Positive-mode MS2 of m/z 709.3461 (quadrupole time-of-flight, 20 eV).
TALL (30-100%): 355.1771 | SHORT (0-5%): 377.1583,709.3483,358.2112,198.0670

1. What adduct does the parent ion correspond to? [2M+H]+
2. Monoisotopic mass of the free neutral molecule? 354.1692
3. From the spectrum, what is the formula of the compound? C19H22N4O3
4. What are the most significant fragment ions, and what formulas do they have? 355.1771 C19H23N4O3+
5. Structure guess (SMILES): O=C(O)CCC1CCCCN1C(=O)c1cccc(Nc2cnccn2)c1
